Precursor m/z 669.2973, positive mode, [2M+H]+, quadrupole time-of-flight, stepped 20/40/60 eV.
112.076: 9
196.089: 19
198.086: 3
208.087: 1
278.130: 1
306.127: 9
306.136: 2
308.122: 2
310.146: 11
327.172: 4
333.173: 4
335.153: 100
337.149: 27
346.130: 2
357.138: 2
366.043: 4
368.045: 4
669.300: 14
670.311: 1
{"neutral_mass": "334.1448", "formula": "C18H23ClN2O2", "fragments": "335.153 C18H24ClN2O2+, 196.089 C11H15ClN+, 112.076 C6H10NO+", "groups": "amide; lactam; benzene ring; piperidine; aryl chloride", "smiles": "CC1(C(=O)N2CCC(c3cccc(Cl)c3)CC2)CCC(=O)NC1"}
